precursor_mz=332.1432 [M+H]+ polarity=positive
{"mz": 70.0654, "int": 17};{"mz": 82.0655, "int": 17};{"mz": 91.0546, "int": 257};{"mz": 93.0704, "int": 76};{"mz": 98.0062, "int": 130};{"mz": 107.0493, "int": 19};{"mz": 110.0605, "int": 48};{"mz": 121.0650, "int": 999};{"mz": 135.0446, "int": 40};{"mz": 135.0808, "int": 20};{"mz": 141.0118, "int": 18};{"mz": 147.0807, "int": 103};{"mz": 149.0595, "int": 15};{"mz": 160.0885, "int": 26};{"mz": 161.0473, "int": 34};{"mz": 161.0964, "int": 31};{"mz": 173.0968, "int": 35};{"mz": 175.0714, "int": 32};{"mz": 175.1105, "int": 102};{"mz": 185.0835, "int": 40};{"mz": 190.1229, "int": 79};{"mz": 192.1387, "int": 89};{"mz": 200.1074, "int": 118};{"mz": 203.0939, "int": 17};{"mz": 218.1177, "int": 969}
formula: C17H21N3O2S
fragments: 218.1177 C13H16NO2+, 200.1074 C13H14NO+, 121.0650 C8H9O+, 98.0062 C4H4NS+, 91.0546 C7H7+
groups: methoxy; urea; benzene ring; pyrrolidine; thiazole
smiles: COc1ccccc1CC1CCCN1C(=O)NCc1cscn1
instrument: Bruker timsTOF Pro 2
collision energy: 40 eV
ccs: 172.8
